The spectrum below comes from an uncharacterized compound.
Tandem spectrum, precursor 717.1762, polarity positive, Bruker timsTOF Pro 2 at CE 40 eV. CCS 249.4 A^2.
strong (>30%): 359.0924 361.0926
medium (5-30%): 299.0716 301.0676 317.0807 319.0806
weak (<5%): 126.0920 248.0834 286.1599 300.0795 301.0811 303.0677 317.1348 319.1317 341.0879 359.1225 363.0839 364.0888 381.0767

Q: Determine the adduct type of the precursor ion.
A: [2M+H]+
Q: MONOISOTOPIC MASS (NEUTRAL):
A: 358.0851
Q: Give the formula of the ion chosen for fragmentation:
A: C32H41Cl4N4O6+
Q: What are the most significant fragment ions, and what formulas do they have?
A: 359.0924 C16H21Cl2N2O3+; 299.0716 C14H17Cl2N2O+
Q: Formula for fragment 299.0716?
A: C14H17Cl2N2O+
Q: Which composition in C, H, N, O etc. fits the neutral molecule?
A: C16H20Cl2N2O3
Q: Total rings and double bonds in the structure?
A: 7
Q: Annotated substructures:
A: amide, alcohol, benzene ring, piperidine, aryl chloride
Q: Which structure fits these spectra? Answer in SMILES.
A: CC(=O)N1CCCC(O)(C(=O)NCCc2ccc(Cl)c(Cl)c2)C1
